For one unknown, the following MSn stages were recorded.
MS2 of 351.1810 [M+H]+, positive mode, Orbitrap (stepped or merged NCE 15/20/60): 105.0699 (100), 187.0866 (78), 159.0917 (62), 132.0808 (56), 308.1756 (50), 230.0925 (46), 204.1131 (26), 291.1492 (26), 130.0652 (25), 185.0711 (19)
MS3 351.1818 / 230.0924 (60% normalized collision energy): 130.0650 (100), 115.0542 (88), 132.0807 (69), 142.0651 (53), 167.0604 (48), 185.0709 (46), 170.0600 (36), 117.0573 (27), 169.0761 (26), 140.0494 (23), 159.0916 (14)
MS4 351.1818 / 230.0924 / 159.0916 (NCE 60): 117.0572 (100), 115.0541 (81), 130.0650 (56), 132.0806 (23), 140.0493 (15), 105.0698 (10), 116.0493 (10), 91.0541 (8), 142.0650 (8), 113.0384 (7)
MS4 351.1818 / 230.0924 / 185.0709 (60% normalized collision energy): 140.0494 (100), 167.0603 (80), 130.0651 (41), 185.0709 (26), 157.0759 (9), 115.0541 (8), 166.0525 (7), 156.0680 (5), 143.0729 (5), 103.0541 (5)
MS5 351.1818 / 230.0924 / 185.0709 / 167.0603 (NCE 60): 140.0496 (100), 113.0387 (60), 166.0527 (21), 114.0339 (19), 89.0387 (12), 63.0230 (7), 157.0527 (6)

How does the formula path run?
C20H23N4O2+, minus C8H11N gives C12H12N3O2+, minus C2HNO2 gives C10H11N2+
C20H23N4O2+, minus C8H11N gives C12H12N3O2+, minus CH3NO gives C11H9N2O+, minus H2O gives C11H7N2+
1. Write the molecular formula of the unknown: C20H22N4O2
2. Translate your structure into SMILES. c1[nH]c2ccccc2c1CC(NC(N)=O)C(=O)NC(C)c1ccccc1
